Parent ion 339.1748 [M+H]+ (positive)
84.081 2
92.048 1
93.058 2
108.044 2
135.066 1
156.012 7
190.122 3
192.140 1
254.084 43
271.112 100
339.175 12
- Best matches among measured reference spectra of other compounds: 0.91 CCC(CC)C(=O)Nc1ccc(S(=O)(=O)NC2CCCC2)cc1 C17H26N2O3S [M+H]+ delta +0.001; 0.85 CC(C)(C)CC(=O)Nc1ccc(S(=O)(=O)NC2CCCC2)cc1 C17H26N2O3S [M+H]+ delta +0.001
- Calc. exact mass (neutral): 338.1664
- Best-fit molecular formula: C17H26N2O3S
- Which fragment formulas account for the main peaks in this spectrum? 271.112 C12H19N2O3S+; 254.084 C12H16NO3S+; 190.122 C12H16NO+; 156.012 C6H6NO2S+
- Output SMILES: C(CC(=O)Nc1ccc(S(=O)(=O)NC2CCCC2)cc1)C(C)C
- Which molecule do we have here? N-[4-(cyclopentylsulfamoyl)phenyl]-4-methylpentanamide
- Which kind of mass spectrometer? Bruker timsTOF Pro 2
- CE: 20 eV
- Collision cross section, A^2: 208.7
